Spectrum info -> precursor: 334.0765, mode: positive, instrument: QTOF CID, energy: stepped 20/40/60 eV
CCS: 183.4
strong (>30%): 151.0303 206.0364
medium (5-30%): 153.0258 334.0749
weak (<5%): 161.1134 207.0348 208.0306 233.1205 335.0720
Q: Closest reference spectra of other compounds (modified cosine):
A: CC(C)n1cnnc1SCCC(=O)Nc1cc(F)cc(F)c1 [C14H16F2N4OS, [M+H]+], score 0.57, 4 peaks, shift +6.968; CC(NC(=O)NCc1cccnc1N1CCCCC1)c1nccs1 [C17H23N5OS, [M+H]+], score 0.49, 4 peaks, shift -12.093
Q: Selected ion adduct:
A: [M+Na]+
Q: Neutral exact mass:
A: 311.0875
Q: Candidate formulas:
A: C12H17N5OS2 (-0.6 ppm), C17H11F2N3O (+0.8 ppm), C12H23ClNO2PS (-0.9 ppm), C13H18N3O2PS (+5.0 ppm), C7H12F3N9S (-5.0 ppm); 51 CHNOPSFCl formulas within 10 ppm
Q: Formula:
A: C12H17N5OS2
Q: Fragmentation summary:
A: 206.0364 C7H9N3NaOS+; 151.0303 C5H8N2NaS+
Q: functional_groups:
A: urea; thiazole
Q: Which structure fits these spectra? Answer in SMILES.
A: CN(Cc1cscn1)C(=O)Nc1nnc(C(C)(C)C)s1
